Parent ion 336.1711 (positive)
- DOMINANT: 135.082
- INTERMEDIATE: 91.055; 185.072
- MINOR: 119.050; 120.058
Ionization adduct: [M+H]+. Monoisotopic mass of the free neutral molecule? 335.1634. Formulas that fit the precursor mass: C12H23ClFN7O (+0.5 ppm), C13H21N9S (-0.7 ppm), C20H21N3O2 (+1.3 ppm), C15H24F3N3S (-1.4 ppm), C17H22FN3O3 (-2.1 ppm); 37 CHNOPSFCl formulas within 10 ppm. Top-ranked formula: C20H21N3O2. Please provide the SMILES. COc1ccc(CNC(=O)c2ccc(-n3cc(C)cn3)cc2)cc1C. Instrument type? Bruker timsTOF Pro 2. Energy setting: stepped 20/40/60 eV. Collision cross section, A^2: 190.8.
